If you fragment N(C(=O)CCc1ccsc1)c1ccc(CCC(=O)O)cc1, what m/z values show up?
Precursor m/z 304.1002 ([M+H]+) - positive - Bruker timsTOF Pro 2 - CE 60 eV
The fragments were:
67.0546 2
77.0389 11
79.0542 6
97.0110 100
99.0065 7
103.0544 3
106.0654 75
107.0485 3
111.0268 16
Ion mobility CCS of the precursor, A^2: 173.1
